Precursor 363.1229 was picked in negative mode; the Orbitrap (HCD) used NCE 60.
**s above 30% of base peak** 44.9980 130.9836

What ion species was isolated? [M+Cl]-
Possible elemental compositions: C17H20N4O3 (-0.1 ppm), C16H28Cl2F2 (-0.3 ppm), C10H20N10OS (-2.2 ppm), C13H24F3N2O2P (+2.3 ppm); 22 CHNOPSFCl formulas within 5 ppm
Identify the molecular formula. C17H20N4O3
Canonical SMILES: COc1ccc(OC)c2c1cc(C(=O)NCCn1ccnc1)n2C
